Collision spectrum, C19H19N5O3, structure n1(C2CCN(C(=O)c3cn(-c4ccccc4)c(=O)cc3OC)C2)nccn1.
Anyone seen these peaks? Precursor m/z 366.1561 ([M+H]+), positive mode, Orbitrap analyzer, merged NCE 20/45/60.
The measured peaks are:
104.050 23, 146.060 45, 196.040 16, 214.050 23, 228.066 72, 230.082 14, 232.061 61, 366.156 100
